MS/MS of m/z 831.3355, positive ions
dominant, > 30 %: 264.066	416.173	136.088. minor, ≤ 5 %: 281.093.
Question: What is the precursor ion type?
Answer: [2M+H]+
Question: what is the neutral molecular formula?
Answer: C23H21N5O3
Question: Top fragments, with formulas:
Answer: 416.173 C23H22N5O3+, 281.093 C16H13N2O3+, 264.066 C16H10NO3+, 136.088 C7H10N3+
Question: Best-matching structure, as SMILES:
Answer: Cc1nc2n(n1)CCCC2NC(=O)c1ccc(CN2C(=O)c3ccccc3C2=O)cc1
Question: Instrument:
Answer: Bruker timsTOF Pro 2
Question: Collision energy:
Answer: 60 eV
Question: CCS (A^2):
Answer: 268.5
